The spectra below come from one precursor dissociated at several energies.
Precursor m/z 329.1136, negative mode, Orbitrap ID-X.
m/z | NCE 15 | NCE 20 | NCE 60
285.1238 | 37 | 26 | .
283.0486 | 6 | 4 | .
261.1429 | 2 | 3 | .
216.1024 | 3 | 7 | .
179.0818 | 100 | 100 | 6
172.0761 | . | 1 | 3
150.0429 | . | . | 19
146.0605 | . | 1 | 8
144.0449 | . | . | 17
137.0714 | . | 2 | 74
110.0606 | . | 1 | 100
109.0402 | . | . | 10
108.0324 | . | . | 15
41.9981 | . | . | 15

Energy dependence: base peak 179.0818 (C9H11N2O2-) at low CE -> 110.0606 (C6H8NO-) at high CE.
adduct: [M-H]-
fragments: 285.1238 C16H17N2O3-; 179.0818 C9H11N2O2-; 150.0429 C7H6N2O2-; 144.0449 C9H6NO-; 137.0714 C7H9N2O-; 110.0606 C6H8NO-; 109.0402 C5H5N2O-; 108.0324 C5H4N2O-
formula: C17H18N2O5
smiles: CCCc1nc(C(=O)N2CCOc3ccccc3C2C(=O)O)co1
